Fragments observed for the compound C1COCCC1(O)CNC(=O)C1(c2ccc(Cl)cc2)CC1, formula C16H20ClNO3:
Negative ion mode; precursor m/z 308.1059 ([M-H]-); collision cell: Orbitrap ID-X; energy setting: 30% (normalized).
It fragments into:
308.1060: 75 (C16H19ClNO3-), 290.0954: 4 (C16H17ClNO2-), 262.0636: 5 (C14H13ClNO2-),
178.0437: 11, 156.0661: 28 (C7H10NO3-), 151.0315: 4 (C9H8Cl-),
41.9980: 100 (CNO-)
